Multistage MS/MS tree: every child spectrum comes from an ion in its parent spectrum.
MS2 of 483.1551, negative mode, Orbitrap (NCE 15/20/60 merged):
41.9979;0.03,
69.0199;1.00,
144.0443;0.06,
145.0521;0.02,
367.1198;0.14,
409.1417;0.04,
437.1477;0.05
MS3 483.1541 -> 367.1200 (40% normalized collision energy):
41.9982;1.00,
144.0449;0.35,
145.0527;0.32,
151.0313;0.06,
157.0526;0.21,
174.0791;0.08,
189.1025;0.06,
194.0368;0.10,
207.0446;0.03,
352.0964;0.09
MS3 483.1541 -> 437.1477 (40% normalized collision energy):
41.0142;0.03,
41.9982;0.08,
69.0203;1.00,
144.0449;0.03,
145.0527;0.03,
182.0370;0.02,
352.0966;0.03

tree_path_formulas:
C23H24ClN6O4- -(CH2O2)-> C22H22ClN6O2-
ADDUCT	[M+HCOO]-
FORMULA	C22H23ClN6O2
SMILES	COc1ccc2[nH]cc(CCNC(=O)CC(Cn3cnnn3)c3ccc(Cl)cc3)c2c1
NAME	3-(4-chlorophenyl)-N-[2-(5-methoxy-1H-indol-3-yl)ethyl]-4-(1H-tetrazol-1-yl)butanamide
